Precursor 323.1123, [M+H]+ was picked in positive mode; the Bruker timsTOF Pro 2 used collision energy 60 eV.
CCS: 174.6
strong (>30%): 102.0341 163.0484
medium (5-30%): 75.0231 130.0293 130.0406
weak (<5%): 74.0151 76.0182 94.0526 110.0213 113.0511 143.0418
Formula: C15H13F3N4O
Smiles: CN(Cc1nccn1CC(F)(F)F)C(=O)c1cccc(C#N)c1
